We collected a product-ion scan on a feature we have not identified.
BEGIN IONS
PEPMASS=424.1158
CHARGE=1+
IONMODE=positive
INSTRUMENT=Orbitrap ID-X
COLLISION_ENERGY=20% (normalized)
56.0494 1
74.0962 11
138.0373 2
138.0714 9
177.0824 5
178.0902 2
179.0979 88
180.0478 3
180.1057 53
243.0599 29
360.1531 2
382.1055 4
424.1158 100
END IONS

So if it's [M+H]+, the molecule itself is 424.1158 - 1.0073 = 423.1085 Da.
Of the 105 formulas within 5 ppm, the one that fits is C19H22FN3O3S2 (-0.3 ppm, RDBE 10).
Fragment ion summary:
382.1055 C17H21FN3O2S2+, loss of ketene (C2H2O)
243.0599 C10H12FN2O2S+, loss of C9H11NOS
180.0478 C9H10NOS+, loss of C10H13FN2O2S
179.0979 C10H12FN2+, loss of C9H11NO3S2
177.0824 C10H10FN2+, loss of C9H13NO3S2
138.0714 C8H9FN+, loss of C11H14N2O3S2
74.0962 C4H12N+, loss of C15H11FN2O3S2
Matched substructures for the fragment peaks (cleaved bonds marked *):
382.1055 *N1CCc2sc(S(=O)(=O)N3CCN(c4ccccc4F)CC3)cc2C1
243.0599 *S(=O)(=O)N1CCN(c2ccccc2F)CC1
180.0478 *c1cc2c(s1)CCN(C(C)=O)C2
179.0979 *N1CCN(c2ccccc2F)CC1
We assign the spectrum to 1-(2-{[4-(2-FLUOROPHENYL)PIPERAZIN-1-YL]SULFONYL}-4H,5H,6H,7H-THIENO[3,2-C]PYRIDIN-5-YL)ETHAN-1-ONE, formula C19H22FN3O3S2, SMILES CC(=O)N1CCc2sc(S(=O)(=O)N3CCN(c4ccccc4F)CC3)cc2C1.
